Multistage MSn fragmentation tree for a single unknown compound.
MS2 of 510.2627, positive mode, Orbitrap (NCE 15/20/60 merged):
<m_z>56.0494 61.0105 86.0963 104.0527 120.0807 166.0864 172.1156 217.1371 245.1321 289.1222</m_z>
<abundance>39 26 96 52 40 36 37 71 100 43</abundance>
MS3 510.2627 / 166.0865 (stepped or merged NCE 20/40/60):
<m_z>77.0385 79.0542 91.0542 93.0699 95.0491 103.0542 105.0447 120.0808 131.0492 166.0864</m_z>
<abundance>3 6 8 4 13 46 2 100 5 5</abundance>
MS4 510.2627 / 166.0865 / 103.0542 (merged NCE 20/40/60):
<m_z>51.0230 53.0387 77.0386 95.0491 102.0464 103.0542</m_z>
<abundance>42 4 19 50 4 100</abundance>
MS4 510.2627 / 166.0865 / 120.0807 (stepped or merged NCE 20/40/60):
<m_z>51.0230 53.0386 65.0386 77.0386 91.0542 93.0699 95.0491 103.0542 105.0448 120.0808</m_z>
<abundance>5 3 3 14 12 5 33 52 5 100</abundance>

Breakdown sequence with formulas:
C25H40N3O6S+, minus C16H28N2O4S gives C9H12NO2+, minus CH5NO2 gives C8H7+
C25H40N3O6S+, minus C16H28N2O4S gives C9H12NO2+, minus CH2O2 gives C8H10N+
adduct: [M+H]+
formula: C25H39N3O6S
class: Amino acids, peptides, and analogues
smiles: C(Cc1ccccc1)(NC(=O)C(CC(C)C)NC(=O)C(CCSC)NC(=O)OC(C)(C)C)C(=O)O
name: Boc-Met-Leu-Phe-OH
